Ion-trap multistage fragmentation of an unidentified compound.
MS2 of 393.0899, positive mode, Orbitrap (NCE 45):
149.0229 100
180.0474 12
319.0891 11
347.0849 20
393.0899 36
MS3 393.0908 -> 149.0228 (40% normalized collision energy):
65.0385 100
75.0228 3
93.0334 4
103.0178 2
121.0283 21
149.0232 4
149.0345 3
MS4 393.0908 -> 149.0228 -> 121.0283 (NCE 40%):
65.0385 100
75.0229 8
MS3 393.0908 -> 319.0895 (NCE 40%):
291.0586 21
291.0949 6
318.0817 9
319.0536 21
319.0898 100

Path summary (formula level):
C21H17N2O4S+ -(C2H2O3)-> C19H15N2OS+
Ion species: [M+H]+
Which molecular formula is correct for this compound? C21H16N2O4S
Class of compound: Organoheterocyclic compounds > Thienopyrimidines
Translate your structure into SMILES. c12sc3nc(-c4ccc(-c5cccc(C(=O)O)c5)o4)[nH]c(=O)c3c1CCCC2
